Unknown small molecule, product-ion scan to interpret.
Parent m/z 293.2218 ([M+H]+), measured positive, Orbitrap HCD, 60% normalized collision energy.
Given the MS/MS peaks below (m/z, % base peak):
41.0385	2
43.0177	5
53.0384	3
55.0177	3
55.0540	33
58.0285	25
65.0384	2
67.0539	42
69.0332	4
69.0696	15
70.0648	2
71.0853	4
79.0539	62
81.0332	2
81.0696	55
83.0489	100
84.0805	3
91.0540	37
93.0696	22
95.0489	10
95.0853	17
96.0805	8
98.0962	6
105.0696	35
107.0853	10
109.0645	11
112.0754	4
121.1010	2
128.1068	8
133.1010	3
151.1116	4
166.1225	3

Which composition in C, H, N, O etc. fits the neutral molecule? C17H28N2O2. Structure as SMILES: CNC(=O)C1CCCC1NC1C2CCOC2C12CCCC2.
